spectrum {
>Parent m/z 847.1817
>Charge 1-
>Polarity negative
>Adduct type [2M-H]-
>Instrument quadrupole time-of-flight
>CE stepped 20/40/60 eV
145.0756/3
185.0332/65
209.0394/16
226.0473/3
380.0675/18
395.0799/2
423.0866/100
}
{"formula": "C17H15F3N6O2S", "smiles": "NS(=O)(=O)c1ccc2c(c1)CCN2Cc1nnnn1-c1ccc(C(F)(F)F)cc1", "name": "1-({1-[4-(trifluoromethyl)phenyl]-1H-1,2,3,4-tetrazol-5-yl}methyl)-2,3-dihydro-1H-indole-5-sulfonamide"}
